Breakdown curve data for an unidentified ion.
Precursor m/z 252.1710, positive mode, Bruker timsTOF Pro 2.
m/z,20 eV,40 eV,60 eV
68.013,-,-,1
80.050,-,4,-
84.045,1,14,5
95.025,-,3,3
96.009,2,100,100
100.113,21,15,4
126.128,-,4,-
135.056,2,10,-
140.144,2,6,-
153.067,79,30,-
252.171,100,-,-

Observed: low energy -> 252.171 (C13H22N3O2+) base peak; high energy -> 96.009 (C4H2NO2+) base peak.
Precursor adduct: [M+H]+
Fragment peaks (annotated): 153.067 C7H9N2O2+; 100.113 C6H14N+; 96.009 C4H2NO2+; 84.045 C4H6NO+
What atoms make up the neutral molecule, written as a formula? C13H21N3O2
SMILES: CC1CCN(C(C)CNC(=O)c2ccon2)CC1
